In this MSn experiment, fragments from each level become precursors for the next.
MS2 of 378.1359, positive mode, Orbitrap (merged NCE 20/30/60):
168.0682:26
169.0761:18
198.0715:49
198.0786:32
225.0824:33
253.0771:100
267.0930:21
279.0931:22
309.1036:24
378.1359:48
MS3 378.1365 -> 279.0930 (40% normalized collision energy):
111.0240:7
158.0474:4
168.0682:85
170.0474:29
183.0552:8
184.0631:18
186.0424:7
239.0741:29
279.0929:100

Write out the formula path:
C20H17FN5O2+ -(C3H5N3O)-> C17H12FN2O+
Q: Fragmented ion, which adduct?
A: [M+H]+
Q: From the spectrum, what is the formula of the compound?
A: C20H16FN5O2
Q: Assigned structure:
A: n1(CCC(=O)Nc2ccc(Oc3ccc(F)cc3)c3ccncc23)ccnn1
